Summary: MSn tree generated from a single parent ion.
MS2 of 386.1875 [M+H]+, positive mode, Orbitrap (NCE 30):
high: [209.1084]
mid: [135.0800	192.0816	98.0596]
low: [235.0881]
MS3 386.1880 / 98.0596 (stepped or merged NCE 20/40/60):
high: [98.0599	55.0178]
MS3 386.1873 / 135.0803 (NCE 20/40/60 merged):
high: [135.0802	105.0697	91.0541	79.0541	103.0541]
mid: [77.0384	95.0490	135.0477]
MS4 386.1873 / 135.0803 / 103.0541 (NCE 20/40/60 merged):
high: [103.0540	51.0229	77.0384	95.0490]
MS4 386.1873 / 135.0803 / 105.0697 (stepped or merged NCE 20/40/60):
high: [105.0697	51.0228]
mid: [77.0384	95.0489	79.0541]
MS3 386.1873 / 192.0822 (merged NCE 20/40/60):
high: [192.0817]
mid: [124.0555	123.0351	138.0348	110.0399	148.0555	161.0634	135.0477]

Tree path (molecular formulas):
C21H25FN3O3+, minus C16H17FN2O2 gives C5H8NO+
C21H25FN3O3+, minus C12H14FN3O2 gives C9H11O+, minus CH4O gives C8H7+
C21H25FN3O3+, minus C12H14FN3O2 gives C9H11O+, minus CH2O gives C8H9+
C21H25FN3O3+, minus C10H14N2O2 gives C11H11FNO+
1. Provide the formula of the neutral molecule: C21H24FN3O3
2. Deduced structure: COc1ccc(CCNC(=O)NCC2CC(=O)N(c3ccc(F)cc3)C2)cc1
